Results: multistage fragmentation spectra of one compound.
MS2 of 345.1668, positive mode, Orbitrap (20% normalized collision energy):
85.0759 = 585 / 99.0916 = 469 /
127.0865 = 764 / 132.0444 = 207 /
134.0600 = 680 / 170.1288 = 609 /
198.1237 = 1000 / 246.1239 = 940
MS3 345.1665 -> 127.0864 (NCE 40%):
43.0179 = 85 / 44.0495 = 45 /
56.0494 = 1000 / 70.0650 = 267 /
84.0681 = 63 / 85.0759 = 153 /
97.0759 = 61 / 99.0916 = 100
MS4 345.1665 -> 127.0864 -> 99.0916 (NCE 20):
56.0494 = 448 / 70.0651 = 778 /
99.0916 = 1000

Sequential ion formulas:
C16H21N6O3+ -(C10H10N4O2)-> C6H11N2O+ -(CO)-> C5H11N2+
Adduct: [M+H]+
Formula: C16H20N6O3
Smiles: CCNC(=O)N1CCN(C(=O)Cn2nnc3ccccc3c2=O)CC1
